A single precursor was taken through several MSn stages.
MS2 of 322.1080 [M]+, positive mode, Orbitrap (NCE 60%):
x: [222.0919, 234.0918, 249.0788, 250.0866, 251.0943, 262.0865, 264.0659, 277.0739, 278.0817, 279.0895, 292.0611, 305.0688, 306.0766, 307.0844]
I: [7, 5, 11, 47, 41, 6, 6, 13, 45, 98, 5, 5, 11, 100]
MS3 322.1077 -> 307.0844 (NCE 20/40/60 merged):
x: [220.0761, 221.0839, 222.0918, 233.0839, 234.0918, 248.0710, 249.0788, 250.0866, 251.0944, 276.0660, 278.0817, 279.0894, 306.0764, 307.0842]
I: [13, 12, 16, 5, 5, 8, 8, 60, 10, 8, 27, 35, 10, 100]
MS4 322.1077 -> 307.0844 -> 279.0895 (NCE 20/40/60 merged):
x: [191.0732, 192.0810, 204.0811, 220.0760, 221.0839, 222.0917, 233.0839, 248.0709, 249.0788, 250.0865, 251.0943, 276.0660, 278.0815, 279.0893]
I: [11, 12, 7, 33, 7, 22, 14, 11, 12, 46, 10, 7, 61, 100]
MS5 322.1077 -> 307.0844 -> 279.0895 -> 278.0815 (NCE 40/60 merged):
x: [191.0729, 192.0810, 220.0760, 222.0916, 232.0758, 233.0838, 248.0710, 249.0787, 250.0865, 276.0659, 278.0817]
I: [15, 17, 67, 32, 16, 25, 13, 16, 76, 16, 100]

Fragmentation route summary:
C19H16NO4+ -(CH3)-> C18H13NO4+ -(CO)-> C17H13NO3+ -(H)-> C17H12NO3+
{"formula": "C19H16NO4+", "class": "Alkaloids and derivatives / Protoberberine alkaloids and derivatives", "smiles": "COc1cc2c(cc1O)CC[n+]1cc3c4c(ccc3cc1-2)OCO4", "name": "Groenlandicine", "main_family": "Ranunculaceae"}
